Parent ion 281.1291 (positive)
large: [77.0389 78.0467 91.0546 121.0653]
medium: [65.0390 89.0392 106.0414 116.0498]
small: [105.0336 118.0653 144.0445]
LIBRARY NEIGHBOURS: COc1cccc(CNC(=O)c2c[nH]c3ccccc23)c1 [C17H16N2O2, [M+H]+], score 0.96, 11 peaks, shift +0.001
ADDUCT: [M+H]+
FORMULA: C17H16N2O2
SMILES: COc1cccc(CNC(=O)c2ccc3cc[nH]c3c2)c1
INSTRUMENT: Bruker timsTOF Pro 2
COLLISION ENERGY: 60 eV
CCS: 169.2
